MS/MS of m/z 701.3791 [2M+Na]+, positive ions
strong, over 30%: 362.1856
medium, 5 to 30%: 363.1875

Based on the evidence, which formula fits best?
C20H25N3O2
Which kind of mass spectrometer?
Bruker timsTOF Pro 2
Which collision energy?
40 eV
Collision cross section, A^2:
268.9
